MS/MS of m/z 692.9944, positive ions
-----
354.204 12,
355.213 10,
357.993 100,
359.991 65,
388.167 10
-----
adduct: [2M+Na]+
neutral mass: 335.0018
formula: C12H10BrN5O2
instrument: Bruker timsTOF Pro 2
collision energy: 20 eV
ccs: 244.2
